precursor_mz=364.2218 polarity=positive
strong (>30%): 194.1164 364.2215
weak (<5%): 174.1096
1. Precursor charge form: [M+H]+
2. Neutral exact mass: 363.2134
3. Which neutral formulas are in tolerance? C17H28F3N3O2 (+3.2 ppm), C22H31ClFN (+4.5 ppm), C15H33N5OS2 (+5.2 ppm), C15H27F6N3 (+9.9 ppm); 31 CHNOPSFCl formulas within 10 ppm
4. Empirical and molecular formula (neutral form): C17H28F3N3O2
5. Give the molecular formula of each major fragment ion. 174.1096 C9H14F2N+
6. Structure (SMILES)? CC(=O)N1CCC(NC(=O)CN2CCC(C(F)(F)F)C(C)(C)C2)CC1
7. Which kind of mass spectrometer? Bruker timsTOF Pro 2
8. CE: 20/40/60 eV combined
9. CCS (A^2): 178.8
